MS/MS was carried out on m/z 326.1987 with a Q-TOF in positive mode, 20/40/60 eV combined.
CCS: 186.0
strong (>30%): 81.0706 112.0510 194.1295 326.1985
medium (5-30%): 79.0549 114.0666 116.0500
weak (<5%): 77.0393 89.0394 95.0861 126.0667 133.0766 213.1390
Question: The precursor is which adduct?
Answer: [M+H]+
Question: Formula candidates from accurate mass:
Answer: C18H23N5O (+3.6 ppm), C14H28FNO6 (+4.2 ppm), C10H27N7O3S (+5.6 ppm), C16H33Cl2NO (-7.7 ppm); 19 CHNOPSFCl formulas within 10 ppm
Question: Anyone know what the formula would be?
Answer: C18H23N5O
Question: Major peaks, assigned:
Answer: 194.1295 C10H16N3O+, 116.0500 C8H6N+, 114.0666 C4H8N3O+, 112.0510 C4H6N3O+, 81.0706 C6H9+
Question: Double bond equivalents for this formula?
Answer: 10
Question: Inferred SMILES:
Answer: Cn1c(CC2CCCCC2NCc2ccc(C#N)cc2)n[nH]c1=O
